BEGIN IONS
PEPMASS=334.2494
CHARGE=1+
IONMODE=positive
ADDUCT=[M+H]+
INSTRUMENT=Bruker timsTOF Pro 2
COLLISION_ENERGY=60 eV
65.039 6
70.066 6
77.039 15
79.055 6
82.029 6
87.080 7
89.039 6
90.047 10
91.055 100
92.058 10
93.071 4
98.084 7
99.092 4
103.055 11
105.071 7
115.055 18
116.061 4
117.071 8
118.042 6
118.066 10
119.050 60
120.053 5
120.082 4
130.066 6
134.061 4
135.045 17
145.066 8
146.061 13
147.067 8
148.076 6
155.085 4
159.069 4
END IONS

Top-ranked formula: C19H31N3O2. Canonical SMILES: CC(C)C(C)(O)CNC(=O)c1cccc(CN2CCN(C)CC2)c1.
